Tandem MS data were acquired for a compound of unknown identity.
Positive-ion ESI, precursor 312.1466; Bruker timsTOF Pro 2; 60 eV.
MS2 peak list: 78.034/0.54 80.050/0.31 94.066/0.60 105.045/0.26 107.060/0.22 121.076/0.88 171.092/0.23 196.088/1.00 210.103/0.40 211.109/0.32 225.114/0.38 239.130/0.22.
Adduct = [M+H]+
Neutral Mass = 311.1382
Precursor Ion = C16H18N5O2+
Formula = C16H17N5O2
Smiles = C1N(c2nc(-c3ccccn3)nc3c2CCC3)CC1(O)C(N)=O
